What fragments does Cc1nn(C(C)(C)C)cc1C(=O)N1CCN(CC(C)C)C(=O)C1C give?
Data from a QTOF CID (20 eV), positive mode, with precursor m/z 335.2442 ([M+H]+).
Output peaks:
strong (>30%): 109.0404 [C5H5N2O+] 279.1820 [C14H23N4O2+]
medium (5-30%): 165.1032 [C9H13N2O+] 171.1501 [C9H19N2O+] 208.1455 [C11H18N3O+] 335.2449 [C18H31N4O2+]
weak (<5%): 169.1344 [C9H17N2O+] 251.1876 [C13H23N4O+]
CCS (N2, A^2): 188.4
